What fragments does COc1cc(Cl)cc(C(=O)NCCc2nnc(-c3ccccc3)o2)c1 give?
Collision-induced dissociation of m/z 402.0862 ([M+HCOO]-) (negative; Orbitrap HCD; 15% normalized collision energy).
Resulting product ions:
#m/z	Intensität
44.9977	0.49
61.9878	0.22
184.0164	1.00
356.0801	0.99
